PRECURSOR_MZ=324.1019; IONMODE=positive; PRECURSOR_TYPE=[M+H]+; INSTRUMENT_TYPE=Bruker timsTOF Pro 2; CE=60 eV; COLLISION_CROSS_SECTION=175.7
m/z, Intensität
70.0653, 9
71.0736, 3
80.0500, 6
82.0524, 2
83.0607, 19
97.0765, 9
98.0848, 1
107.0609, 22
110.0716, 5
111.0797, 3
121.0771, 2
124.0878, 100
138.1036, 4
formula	C14H17N3O4S
smiles	c1cc(C(=O)O)ccc1S(=O)(=O)Nc1c(C)nn(CC)c1C
